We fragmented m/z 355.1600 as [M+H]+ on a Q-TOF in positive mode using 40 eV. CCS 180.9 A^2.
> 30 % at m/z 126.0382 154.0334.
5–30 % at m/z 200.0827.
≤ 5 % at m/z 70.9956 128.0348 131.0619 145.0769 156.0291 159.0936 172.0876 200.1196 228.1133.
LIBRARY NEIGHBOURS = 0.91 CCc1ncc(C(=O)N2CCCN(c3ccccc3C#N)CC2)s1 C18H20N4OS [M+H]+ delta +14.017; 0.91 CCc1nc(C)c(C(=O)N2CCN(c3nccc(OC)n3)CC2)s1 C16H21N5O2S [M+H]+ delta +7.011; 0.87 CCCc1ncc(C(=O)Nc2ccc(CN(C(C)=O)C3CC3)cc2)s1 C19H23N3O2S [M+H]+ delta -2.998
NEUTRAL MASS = 354.1514
FORMULA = C19H22N4OS
FRAGMENTS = 200.0827 C11H10N3O+, 154.0334 C7H8NOS+, 126.0382 C6H8NS+
SMILES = CCc1nc(C)c(C(=O)N2CCCN(c3ccccc3C#N)CC2)s1
NAME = 2-[4-(2-ethyl-4-methyl-1,3-thiazole-5-carbonyl)-1,4-diazepan-1-yl]benzonitrile
